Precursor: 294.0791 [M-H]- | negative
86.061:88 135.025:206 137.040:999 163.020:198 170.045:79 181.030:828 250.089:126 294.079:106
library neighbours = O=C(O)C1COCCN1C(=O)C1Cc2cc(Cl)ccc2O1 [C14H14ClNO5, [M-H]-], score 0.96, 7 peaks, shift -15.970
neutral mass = 295.0856
candidate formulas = C9H18ClN5O2S (-2.0 ppm), C14H14FNO5 (+2.6 ppm), C12H11F2N5O2 (-5.8 ppm); 37 CHNOPSFCl formulas within 10 ppm
formula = C14H14FNO5
fragments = 250.089 C13H13FNO3-, 170.045 C7H8NO4-, 163.020 C9H4FO2-, 135.025 C8H4FO-, 86.061 C4H8NO-
rdbe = 8
smiles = O=C(O)C1COCCN1C(=O)C1Cc2cc(F)ccc2O1
instrument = Bruker timsTOF Pro 2
collision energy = 20/40/60 eV combined
ccs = 242.6
